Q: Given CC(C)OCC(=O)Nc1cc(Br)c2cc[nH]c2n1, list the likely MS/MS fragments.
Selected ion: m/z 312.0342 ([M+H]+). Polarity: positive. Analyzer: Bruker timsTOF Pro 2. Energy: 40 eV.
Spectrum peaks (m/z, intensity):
strong (>30%): 194.9556 [C7H4BrN2+] 211.9823 [C7H7BrN3+] 221.9664 [C8H5BrN3+] 223.9823 [C8H7BrN3+] 251.9770 [C9H7BrN3O+]
medium (5-30%): 116.0376 [C7H4N2+] 118.0528 [C7H6N2+] 133.0639 143.0479 144.0557 [C8H6N3+] 145.0635 173.0584
CCS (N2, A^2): 164.3
